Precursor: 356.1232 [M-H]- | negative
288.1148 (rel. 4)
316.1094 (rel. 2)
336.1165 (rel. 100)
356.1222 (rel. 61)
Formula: C16H18F3N3O3. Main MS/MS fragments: 336.1165 C16H16F2N3O3-; 288.1148 C15H15FN3O2-. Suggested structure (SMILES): CN(CC1CCCO1)C(=O)c1ccc2c(c1)[nH]c(=O)n2CC(F)(F)F. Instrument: Bruker timsTOF Pro 2. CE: 20 eV. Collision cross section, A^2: 183.1.
